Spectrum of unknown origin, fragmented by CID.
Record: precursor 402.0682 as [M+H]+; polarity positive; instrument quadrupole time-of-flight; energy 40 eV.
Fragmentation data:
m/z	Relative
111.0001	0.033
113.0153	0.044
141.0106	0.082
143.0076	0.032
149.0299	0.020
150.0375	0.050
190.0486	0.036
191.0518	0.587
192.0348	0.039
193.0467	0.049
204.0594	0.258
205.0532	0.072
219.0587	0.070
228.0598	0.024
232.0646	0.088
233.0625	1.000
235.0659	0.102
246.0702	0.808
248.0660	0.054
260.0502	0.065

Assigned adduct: [M+H]+. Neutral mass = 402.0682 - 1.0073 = 401.0609 Da.
Elemental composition C19H16ClN3O3S (+2.1 ppm, RDBE 13), picked from 214 formulas within 10 ppm.
Going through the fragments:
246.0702 C12H12N3OS+, loss of C7H5ClO2
219.0587 C11H11N2OS+, loss of C8H6ClNO2
204.0594 C10H10N3S+, loss of C9H7ClO3
141.0106 C7H6ClO+, loss of C12H11N3O2S
113.0153 C6H6Cl+, loss of C13H11N3O3S
Substructures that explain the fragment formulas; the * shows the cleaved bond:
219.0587 *c1nc(-c2ccc(NC(C)=O)cc2)cs1
141.0106 *COc1ccc(Cl)cc1
113.0153 *c1ccc(Cl)cc1
Identified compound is 2-(4-chlorophenoxy)-N-[4-(4-acetamidophenyl)-1,3-thiazol-2-yl]acetamide; C19H16ClN3O3S; c1(-c2ccc(NC(C)=O)cc2)csc(NC(=O)COc2ccc(Cl)cc2)n1
